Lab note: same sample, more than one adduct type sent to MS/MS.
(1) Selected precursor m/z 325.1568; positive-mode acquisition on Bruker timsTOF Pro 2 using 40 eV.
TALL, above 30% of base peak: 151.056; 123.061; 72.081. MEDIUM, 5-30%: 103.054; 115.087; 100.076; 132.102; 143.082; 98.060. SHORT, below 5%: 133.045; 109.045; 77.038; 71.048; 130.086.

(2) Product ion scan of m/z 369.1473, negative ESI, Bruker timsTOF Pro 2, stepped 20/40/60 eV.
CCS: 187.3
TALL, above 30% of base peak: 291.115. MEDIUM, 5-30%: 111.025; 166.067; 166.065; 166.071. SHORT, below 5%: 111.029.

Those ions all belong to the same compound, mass 324.1495 from 325.1568 as [M+H]+, 324.1491 from 369.1473 as [M+HCOO]-.
Chemical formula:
C16H21FN2O4
Write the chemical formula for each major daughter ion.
from the [M+H]+ precursor, 151.056 C9H8FO+, 123.061 C8H8F+, 115.087 C5H11N2O+, 103.054 C8H7+, 72.081 C4H10N+
Structure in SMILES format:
COC(=O)C(C)(C)CNC(=O)NC1CCOc2ccc(F)cc21
